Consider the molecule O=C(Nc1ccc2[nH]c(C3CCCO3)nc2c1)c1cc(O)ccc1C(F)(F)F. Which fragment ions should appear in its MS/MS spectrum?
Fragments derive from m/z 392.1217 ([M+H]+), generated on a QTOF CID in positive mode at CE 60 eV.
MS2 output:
{"mz_array": [141.0153, 142.0228, 146.0721, 157.0765, 161.0215, 169.0744, 170.0732, 171.0794, 172.0875, 173.0949, 183.0795, 184.0875, 185.0946, 189.0177, 212.0823, 267.0813, 302.0743, 319.0764, 342.1052, 354.1059],
 "intensity_array": [41, 52, 44, 16, 14, 14, 27, 20, 53, 25, 51, 100, 67, 30, 23, 17, 24, 16, 25, 27]}
Ion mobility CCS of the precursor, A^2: 198.9
